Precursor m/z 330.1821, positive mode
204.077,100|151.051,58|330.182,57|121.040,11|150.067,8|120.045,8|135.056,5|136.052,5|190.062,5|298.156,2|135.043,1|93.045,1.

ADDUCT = [M+H]+
CANDIDATE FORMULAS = C16H28NO4P (-2.3 ppm), C18H23N3O3 (+2.7 ppm), C9H28N7O2PS (-4.4 ppm), C15H27ClF3NO (+4.5 ppm); 35 CHNOPSFCl formulas within 10 ppm
FORMULA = C18H23N3O3
RDBE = 9
SMILES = C1CCCC(C2(O)CC(c3nc(-c4ccncc4OC)no3)C2)C1
NAME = 1-cyclohexyl-3-[3-(3-methoxypyridin-4-yl)-1,2,4-oxadiazol-5-yl]cyclobutan-1-ol
INSTRUMENT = Bruker timsTOF Pro 2
COLLISION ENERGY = 40 eV
CCS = 192.3
